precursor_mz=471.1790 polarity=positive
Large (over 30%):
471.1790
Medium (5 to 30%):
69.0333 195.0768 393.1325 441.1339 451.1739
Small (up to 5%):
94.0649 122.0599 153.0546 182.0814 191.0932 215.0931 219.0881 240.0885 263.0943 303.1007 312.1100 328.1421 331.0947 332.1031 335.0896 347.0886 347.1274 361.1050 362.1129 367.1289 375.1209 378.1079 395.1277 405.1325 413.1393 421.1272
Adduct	[M+H]+
Formula	C22H23FN6O5
Fragments	451.1739 C22H23N6O5+; 441.1339 C20H18FN6O5+; 421.1272 C20H17N6O5+; 395.1277 C19H16FN6O3+; 263.0943 C12H12FN4O2+; 240.0885 C12H10N5O+; 122.0599 C7H8NO+; 69.0333 C4H5O+
Neutral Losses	FH (hydrogen fluoride) to 451.1739
Smiles	COc1cc(Nc2ncc(F)c(Nc3ccc4c(n3)NC(=O)C(C)(C)O4)n2)cc(OC)c1OC
Instrument	Orbitrap ID-X
Collision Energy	NCE 20/45/60 merged
